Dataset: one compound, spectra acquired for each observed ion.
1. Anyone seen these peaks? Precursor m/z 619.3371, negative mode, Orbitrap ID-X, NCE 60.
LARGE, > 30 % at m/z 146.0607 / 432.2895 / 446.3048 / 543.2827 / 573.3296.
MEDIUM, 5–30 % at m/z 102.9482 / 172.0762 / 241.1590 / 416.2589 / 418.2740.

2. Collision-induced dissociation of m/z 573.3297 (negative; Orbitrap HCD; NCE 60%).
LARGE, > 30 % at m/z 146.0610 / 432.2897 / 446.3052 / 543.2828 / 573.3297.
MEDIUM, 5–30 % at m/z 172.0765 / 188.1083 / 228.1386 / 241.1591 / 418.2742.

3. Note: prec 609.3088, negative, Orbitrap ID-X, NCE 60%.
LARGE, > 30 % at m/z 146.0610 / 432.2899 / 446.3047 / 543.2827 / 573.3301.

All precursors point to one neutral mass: 574.3389 from 619.3371 as [M+HCOO]-; 574.3370 from 573.3297 as [M-H]-; 574.3394 from 609.3088 as [M+Cl]-.
Chemical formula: C33H45F3N2O3
Peak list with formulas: from the [M-H]- precursor, 543.2828 C31H38F3N2O3-; 446.3052 C28H39F3N-; 432.2897 C29H38NO2-; 241.1591 C17H21O-; 146.0610 C9H8NO-
Any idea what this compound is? CDDO-dhTFEA
Give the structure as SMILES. CC1(C)CCC2(C(=O)NCC(F)(F)F)CCC3(C)C(C(=O)CC4C5(C)C=C(C#N)C(=O)C(C)(C)C5CCC43C)C2C1
